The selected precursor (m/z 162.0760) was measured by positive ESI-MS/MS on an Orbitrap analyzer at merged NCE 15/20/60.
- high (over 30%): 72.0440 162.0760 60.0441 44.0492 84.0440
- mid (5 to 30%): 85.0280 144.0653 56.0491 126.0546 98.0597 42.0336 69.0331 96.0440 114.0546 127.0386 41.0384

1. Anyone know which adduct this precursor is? [M+H-H2O]+
2. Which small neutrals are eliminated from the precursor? H2O (water) to 144.0653; H4O2 (two waters) to 126.0546
3. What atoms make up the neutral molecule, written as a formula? C6H13NO5
4. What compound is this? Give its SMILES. NC(C(O)C=O)C(O)C(O)CO
5. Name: Kanosamine
